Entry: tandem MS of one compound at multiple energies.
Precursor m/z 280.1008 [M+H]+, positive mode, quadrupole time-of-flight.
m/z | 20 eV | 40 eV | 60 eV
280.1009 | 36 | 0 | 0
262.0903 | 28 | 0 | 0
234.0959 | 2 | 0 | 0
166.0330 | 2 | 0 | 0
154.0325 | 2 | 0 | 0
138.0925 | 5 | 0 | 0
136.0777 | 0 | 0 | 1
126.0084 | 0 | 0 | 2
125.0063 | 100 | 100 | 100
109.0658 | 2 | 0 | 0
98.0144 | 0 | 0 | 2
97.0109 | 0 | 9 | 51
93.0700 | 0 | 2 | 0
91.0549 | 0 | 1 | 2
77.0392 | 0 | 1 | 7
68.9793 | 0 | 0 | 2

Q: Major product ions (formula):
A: 262.0903 C14H16NO2S+; 125.0063 C6H5OS+; 97.0109 C5H5S+
Q: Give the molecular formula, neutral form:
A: C14H17NO3S
Q: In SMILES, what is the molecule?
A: Cc1cscc1C(=O)N1CCC2(CC1)CC2C(=O)O
